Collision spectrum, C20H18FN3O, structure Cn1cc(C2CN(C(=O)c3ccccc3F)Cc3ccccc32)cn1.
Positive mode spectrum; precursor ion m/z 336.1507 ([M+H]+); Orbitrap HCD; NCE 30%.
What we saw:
83.0603	16
123.0239	100
197.1072	23
254.0974	11
336.1499	3
